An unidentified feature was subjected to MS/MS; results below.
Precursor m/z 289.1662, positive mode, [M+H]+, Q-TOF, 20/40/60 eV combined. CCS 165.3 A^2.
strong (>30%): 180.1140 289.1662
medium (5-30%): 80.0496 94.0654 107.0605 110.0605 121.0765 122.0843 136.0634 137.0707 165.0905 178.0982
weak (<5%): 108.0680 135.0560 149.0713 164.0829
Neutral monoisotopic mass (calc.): 288.1586. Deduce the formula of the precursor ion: C15H21N4O2+. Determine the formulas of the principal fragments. 180.1140 C9H14N3O+; 178.0982 C9H12N3O+; 137.0707 C7H9N2O+; 136.0634 C7H8N2O+; 122.0843 C7H10N2+; 121.0765 C7H9N2+; 107.0605 C6H7N2+; 94.0654 C6H8N+. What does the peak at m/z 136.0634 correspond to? C7H8N2O+. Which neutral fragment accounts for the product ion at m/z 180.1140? C6H7NO. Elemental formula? C15H20N4O2. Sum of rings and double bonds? 8. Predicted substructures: amide, aniline nitrogen, pyridine. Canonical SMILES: Cc1noc(C)c1CN(C)C(=O)c1ccnc(N(C)C)c1.
